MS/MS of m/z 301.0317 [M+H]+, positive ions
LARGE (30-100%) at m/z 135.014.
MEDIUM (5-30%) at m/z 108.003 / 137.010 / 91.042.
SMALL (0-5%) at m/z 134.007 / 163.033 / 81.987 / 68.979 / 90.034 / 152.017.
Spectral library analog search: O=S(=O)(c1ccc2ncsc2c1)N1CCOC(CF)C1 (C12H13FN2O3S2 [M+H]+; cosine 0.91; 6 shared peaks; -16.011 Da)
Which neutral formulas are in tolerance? C11H12N2O4S2 (+1.9 ppm), C7H8F3N4O4P (+3.0 ppm), C6H12F3O8P (+7.4 ppm); 72 CHNOPSFCl formulas within 10 ppm
Molecular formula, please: C11H12N2O4S2
Which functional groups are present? carboxylic acid, sulfonamide, benzene ring, thiazole
Deduced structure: CC(C(=O)O)N(C)S(=O)(=O)c1ccc2ncsc2c1
Chemical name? 2-(N-methyl-1,3-benzothiazole-6-sulfonamido)propanoic acid
Which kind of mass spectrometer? Bruker timsTOF Pro 2
Energy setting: 60 eV
Collision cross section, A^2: 165.4
